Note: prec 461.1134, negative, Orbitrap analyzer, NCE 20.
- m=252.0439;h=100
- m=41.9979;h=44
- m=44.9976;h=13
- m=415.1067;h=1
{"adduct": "[M+HCOO]-", "formula": "C19H20N4O5S", "name": "5-[4-(DIMETHYLSULFAMOYL)PHENYL]-N-[(2-METHOXYPHENYL)METHYL]-1,3,4-OXADIAZOLE-2-CARBOXAMIDE", "smiles": "COc1ccccc1CNC(=O)c1nnc(-c2ccc(S(=O)(=O)N(C)C)cc2)o1"}
